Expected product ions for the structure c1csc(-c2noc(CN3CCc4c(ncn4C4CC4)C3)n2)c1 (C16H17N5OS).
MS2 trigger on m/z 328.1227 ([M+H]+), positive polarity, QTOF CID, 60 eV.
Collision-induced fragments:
80.0497 7
81.0701 7
91.0544 8
93.0576 10
94.0528 52
107.0610 8
110.0063 10
119.0608 12
135.0922 100
137.0173 41
147.0921 8
176.1189 8
